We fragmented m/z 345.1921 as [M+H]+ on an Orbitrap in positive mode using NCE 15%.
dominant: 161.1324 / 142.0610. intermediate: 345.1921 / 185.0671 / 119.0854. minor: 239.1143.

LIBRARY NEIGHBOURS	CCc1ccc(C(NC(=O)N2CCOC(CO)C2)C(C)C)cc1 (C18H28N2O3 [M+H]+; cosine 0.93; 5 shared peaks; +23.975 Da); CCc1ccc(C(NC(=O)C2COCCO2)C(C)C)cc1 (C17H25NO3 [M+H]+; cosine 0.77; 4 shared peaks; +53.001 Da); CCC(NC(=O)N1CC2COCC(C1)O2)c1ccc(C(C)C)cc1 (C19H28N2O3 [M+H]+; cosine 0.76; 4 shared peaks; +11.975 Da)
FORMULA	C18H24N4O3
PRECURSOR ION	C18H25N4O3+
FRAGMENTS	239.1143 C10H15N4O3+; 185.0671 C6H9N4O3+; 161.1324 C12H17+; 142.0610 C5H8N3O2+; 119.0854 C9H11+
SMILES	CCc1ccc(C(NC(=O)N2CC3(C2)NC(=O)NC3=O)C(C)C)cc1
